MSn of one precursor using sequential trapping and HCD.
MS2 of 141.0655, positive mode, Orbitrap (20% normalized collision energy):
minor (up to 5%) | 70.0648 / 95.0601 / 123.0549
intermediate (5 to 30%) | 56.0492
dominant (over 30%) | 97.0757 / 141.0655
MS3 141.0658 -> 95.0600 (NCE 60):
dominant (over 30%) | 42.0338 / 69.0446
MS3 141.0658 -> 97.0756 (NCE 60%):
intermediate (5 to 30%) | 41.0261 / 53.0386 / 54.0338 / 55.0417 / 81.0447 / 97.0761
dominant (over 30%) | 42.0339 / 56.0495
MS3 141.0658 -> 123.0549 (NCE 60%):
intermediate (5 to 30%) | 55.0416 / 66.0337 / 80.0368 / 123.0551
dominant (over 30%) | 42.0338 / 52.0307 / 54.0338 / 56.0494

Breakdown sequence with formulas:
C6H9N2O2+ -(CH2O2)-> C5H7N2+
C6H9N2O2+ -(CO2)-> C5H9N2+
C6H9N2O2+ -(H2O)-> C6H7N2O+
Ionized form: [M+H]+
What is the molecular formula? C6H8N2O2
Give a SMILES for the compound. Cc1c(C(=O)O)cnn1C
So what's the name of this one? 1,5-Dimethyl-1H-pyrazole-4-carboxylic acid
